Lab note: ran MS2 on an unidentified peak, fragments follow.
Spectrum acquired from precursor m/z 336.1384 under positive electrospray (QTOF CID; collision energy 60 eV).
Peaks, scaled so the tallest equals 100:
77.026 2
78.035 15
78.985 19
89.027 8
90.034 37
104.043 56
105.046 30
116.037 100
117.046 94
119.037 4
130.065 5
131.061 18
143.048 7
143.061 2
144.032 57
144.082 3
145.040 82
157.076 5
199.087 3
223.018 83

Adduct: [M+H]+
Neutral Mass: 335.1304
Precursor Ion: C16H22N3O3S+
Fragments: 223.018 C9H7N2O3S+, 145.040 C8H5N2O+, 144.032 C8H4N2O+, 117.046 C7H5N2+, 116.037 C7H4N2+, 90.034 C6H4N+, 78.985 CH3O2S+, 78.035 C5H4N+
Formula: C16H21N3O3S
Rdbe: 8
Groups: amide; pyridine; imidazole
Smiles: c1cccc2c(C(=O)N(CCC)CC3CC3)nc(S(C)(=O)=O)n12
Name: N-(cyclopropylmethyl)-3-methanesulfonyl-N-propylimidazo[1,5-a]pyridine-1-carboxamide
